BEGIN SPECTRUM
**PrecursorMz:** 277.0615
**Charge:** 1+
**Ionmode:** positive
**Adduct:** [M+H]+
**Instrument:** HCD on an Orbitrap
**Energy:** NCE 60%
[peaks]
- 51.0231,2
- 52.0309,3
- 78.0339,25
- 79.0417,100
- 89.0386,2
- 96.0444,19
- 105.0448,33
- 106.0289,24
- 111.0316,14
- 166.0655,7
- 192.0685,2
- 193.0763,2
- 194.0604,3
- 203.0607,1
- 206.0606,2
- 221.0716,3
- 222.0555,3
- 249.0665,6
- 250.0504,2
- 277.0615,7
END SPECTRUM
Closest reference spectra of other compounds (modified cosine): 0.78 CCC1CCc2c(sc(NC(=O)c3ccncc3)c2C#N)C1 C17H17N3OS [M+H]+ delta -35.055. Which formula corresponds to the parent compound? C16H8N2O3. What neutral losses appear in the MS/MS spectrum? CO (carbon monoxide) to 249.0665. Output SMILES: O=C1c2ccccc2C(=O)c2oc(-c3cccnc3)nc21. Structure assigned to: SJB3-019A.
